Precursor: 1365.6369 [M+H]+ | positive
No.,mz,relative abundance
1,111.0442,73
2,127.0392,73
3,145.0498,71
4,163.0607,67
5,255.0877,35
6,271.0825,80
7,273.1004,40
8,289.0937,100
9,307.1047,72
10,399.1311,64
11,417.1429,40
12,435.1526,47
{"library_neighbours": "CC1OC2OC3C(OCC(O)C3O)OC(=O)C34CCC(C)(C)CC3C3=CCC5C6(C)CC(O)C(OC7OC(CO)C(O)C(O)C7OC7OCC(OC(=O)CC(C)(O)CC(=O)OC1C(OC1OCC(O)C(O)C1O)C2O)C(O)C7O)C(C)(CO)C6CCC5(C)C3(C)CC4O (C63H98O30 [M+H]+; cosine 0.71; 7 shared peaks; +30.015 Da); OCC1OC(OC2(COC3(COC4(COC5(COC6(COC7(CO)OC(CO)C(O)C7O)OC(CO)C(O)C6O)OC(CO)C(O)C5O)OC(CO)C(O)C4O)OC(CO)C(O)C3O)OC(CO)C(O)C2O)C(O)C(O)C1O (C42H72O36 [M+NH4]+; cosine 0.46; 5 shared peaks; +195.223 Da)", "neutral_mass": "1364.6249", "formula": "C64H100O31", "fragments": "163.0607 C6H11O5+; 145.0498 C6H9O4+; 127.0392 C6H7O3+", "smiles": "CC1OC2OC3C(OCC(O)C3O)OC(=O)C34CCC(C)(C)CC3C3=CCC5C6(C)CC(O)C(OC7OC(CO)C(O)C(O)C7OC7OC(COC(=O)CC(C)(O)CC(=O)OC1C(OC1OCC(O)C(O)C1O)C2O)C(O)C(O)C7O)C(C)(CO)C6CCC5(C)C3(C)CC4O", "name": "Tubeimoside III", "instrument": "Orbitrap ID-X", "collision_energy": "20% (normalized)"}
